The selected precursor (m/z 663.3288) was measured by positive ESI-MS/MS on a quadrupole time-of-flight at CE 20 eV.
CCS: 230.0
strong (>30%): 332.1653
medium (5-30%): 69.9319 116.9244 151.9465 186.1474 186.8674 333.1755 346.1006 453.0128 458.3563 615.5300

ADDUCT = [2M+H]+
FORMULA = C16H23F2NO4
SMILES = CC(F)(F)C1(C(=O)N2CCC(C3CCC(C(=O)O)O3)CC2)CC1
